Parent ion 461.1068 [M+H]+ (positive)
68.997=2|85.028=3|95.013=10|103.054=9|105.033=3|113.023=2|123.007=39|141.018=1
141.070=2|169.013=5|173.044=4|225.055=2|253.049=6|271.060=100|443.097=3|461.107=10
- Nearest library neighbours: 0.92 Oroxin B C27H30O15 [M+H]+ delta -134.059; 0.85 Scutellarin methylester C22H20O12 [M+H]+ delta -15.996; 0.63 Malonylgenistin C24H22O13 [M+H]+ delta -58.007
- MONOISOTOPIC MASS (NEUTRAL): 460.1006
- Neutral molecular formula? C22H20O11
- Which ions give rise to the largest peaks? 443.097 C22H19O10+; 271.060 C15H11O5+; 253.049 C15H9O4+; 173.044 C7H9O5+; 169.013 C7H5O5+; 123.007 C6H3O3+; 95.013 C5H3O2+; 85.028 C4H5O2+
- Any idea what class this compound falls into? Phenylpropanoids and polyketides > Flavonoids
- Where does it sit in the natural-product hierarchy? Shikimates and Phenylpropanoids > Flavonoids
- Canonical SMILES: COC(=O)C1OC(Oc2cc3oc(-c4ccccc4)cc(=O)c3c(O)c2O)C(O)C(O)C1O
- Identified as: Baicalin methyl ester
- MS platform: Orbitrap ID-X, MSn scans merged into one pseudo-MS2
- Which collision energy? merged NCE 15/20/40/60
